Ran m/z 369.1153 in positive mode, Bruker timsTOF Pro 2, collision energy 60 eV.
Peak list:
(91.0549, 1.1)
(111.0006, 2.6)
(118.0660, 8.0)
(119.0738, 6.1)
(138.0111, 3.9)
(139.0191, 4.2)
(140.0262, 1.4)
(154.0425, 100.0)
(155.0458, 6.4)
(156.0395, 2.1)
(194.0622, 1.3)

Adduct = [M+H]+
Formula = C16H21ClN4O2S
Name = 4-(3-chlorophenyl)-1-[(1,2-dimethyl-1H-imidazol-4-yl)sulfonyl]-2-methylpiperazine
Smiles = c1c(Cl)cccc1N1CCN(S(=O)(=O)c2cn(C)c(C)n2)C(C)C1
